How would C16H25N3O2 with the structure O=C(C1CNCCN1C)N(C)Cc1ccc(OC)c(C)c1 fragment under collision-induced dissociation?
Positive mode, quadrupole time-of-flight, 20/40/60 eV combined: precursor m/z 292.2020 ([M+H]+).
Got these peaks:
high [above 30% of base peak]: m/z 135.081 [C9H11O+]; 99.092 [C5H11N2+]
mid [5-30%]: m/z 91.054 [C7H7+]; 292.202 [C16H26N3O2+]; 70.065 [C4H8N+]; 120.057 [C6H6N3+]
low [below 5%]: m/z 84.068 [C4H8N2+]; 119.049 [C8H7O+]; 105.070 [C8H9+]
Ion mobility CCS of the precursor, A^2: 171.4
